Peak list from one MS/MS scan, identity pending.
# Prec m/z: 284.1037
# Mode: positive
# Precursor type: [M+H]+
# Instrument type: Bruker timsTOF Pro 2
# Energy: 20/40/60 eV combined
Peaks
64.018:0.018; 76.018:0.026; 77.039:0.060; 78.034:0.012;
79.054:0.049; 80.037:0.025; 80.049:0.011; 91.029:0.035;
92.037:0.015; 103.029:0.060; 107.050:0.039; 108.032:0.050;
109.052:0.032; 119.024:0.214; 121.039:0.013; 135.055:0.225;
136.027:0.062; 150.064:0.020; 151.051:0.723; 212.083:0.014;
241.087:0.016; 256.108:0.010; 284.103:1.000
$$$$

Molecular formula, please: C15H13N3O3
Which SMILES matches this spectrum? COc1cc(-c2noc(C3CC3c3ccco3)n2)ccn1
